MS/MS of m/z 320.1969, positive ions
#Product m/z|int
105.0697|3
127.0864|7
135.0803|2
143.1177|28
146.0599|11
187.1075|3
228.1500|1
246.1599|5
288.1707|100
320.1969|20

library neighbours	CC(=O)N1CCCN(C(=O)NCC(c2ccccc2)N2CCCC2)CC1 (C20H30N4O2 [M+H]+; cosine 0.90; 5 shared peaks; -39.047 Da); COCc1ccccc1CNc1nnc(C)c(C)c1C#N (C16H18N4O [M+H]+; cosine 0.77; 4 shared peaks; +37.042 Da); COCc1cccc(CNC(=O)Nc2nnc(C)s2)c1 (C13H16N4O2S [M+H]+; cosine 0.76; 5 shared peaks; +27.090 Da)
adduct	[M+H]+
neutral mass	319.1896
formula	C17H25N3O3
fragments	288.1707 C16H22N3O2+, 246.1599 C14H20N3O+, 146.0599 C9H8NO+, 143.1177 C7H15N2O+, 127.0864 C6H11N2O+
rdbe	7
smiles	COCc1ccccc1CNC(=O)N1CCCN(C(C)=O)CC1
instrument	Orbitrap ID-X
collision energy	NCE 15%
